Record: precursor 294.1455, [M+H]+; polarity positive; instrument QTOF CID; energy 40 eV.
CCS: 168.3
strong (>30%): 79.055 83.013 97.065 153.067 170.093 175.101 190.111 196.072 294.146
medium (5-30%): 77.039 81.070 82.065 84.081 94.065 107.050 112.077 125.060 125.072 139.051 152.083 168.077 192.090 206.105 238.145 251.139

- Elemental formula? C14H19N3O4
- Canonical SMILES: O=C(C1C2CCCOC21)N1CCC(c2n[nH]c(=O)o2)CC1
